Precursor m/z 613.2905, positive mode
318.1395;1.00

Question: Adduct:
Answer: [2M+Na]+
Question: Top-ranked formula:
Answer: C12H20F3N3O2
Question: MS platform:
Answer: Bruker timsTOF Pro 2
Question: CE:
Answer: stepped 20/40/60 eV
Question: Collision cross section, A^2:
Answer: 233.8
